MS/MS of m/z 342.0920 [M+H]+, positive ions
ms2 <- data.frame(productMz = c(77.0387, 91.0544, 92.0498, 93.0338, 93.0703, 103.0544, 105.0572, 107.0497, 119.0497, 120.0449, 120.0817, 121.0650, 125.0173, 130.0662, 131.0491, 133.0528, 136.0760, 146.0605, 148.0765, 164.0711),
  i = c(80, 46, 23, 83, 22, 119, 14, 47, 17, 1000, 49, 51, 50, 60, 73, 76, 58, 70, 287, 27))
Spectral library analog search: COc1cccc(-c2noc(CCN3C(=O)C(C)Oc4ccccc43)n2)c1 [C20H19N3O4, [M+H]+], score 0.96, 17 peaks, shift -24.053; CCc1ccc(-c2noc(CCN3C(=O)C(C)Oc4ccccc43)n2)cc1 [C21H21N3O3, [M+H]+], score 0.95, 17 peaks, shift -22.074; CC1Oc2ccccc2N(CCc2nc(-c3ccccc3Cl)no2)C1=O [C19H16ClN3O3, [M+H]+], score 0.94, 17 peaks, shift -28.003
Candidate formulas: C9H11F4N7O3 (-3.6 ppm), C17H15N3O3S (+3.8 ppm), C12H21FNO5PS (-4.4 ppm), C12H22Cl2N3O2P (+6.0 ppm), C9H14ClF2N7O3 (+9.5 ppm); 82 CHNOPSFCl formulas within 10 ppm
Identify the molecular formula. C17H15N3O3S
Compound: 2-methyl-4-{2-[3-(thiophen-3-yl)-1,2,4-oxadiazol-5-yl]ethyl}-3,4-dihydro-2H-1,4-benzoxazin-3-one
Molecular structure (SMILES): CC1Oc2ccccc2N(CCc2nc(-c3ccsc3)no2)C1=O
Which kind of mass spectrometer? Bruker timsTOF Pro 2
Energy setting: 60 eV
